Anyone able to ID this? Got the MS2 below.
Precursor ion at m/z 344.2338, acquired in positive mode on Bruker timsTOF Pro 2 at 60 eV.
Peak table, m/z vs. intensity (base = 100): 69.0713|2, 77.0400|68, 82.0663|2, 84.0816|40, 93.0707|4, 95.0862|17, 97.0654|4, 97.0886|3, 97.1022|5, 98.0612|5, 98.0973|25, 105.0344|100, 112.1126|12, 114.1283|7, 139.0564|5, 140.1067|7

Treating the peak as [M+H]+ leaves a neutral of 344.2338 - 1.0073 = 343.2265 Da.
For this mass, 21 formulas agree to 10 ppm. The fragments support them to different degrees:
C20H29N3O2 +1.6 ppm, 100%
C15H30ClN7 +4.1 ppm, 96%
C13H26FN9O +6.1 ppm, 100%
Equal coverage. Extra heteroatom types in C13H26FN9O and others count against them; C20H29N3O2 stands (+1.6 ppm, RDBE 8).
Going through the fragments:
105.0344 C7H5O+, loss of C13H25N3O; benzoyl
98.0973 C6H12N+, loss of C14H18N2O2
95.0862 C7H11+, loss of C13H19N3O2
84.0816 C5H10N+, loss of C15H20N2O2; tetrahydropyridinium (piperidine type)
77.0400 C6H5+, loss of C14H25N3O2; phenyl
Candidate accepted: CC(C)C1CCCN1C(=O)NC1CCN(C(=O)c2ccccc2)CC1, C20H29N3O2.
